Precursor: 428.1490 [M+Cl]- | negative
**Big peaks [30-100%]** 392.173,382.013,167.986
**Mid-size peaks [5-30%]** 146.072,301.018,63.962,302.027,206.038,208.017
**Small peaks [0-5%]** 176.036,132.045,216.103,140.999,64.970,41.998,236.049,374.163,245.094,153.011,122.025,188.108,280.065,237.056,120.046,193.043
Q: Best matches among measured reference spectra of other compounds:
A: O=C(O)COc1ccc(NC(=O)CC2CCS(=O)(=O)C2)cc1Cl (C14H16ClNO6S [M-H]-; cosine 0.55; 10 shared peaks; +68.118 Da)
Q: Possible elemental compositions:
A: C17H28FNO8 (-0.8 ppm), C21H23N5O3 (-1.2 ppm), C14H28F4N3O3P (-2.1 ppm), C20H27NO7 (+2.2 ppm), C14H28N5O6P (+4.8 ppm); 42 CHNOPSFCl formulas within 5 ppm
Q: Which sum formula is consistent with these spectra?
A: C21H23N5O3
Q: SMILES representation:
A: Cc1c(NC(=O)c2cnc3c(c2)c(C)nn3C)cccc1C(=O)N1CCOCC1
Q: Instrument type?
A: Orbitrap ID-X, MSn scans merged into one pseudo-MS2
Q: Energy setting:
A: stepped or merged NCE 15/20/40/60
